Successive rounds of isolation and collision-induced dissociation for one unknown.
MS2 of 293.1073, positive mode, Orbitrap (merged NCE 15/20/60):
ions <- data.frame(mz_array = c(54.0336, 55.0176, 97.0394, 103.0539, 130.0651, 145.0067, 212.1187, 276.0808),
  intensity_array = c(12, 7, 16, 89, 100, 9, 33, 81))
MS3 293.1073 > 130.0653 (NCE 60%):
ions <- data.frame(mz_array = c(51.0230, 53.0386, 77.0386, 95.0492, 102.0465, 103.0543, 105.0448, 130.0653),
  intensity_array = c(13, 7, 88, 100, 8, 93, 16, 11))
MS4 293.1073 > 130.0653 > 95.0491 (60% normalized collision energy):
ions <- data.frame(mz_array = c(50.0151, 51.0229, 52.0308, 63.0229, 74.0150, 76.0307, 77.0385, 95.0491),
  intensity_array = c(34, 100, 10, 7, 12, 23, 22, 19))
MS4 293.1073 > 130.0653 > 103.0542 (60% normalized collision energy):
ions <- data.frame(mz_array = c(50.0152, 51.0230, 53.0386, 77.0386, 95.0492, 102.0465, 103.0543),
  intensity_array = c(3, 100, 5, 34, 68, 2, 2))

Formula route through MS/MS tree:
C13H17N4O2S+ -(C4H9N3O2S)-> C9H8N+ -(CHN)-> C8H7+
- Note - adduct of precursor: [M+H]+
- Top-ranked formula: C13H16N4O2S
- Identify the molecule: N-[(1R,2R)-1-amino-2,3-dihydro-1H-inden-2-yl]-1-methyl-1H-pyrazole-5-sulfonamide
- Molecular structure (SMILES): Cn1nccc1S(=O)(=O)NC1Cc2ccccc2C1N
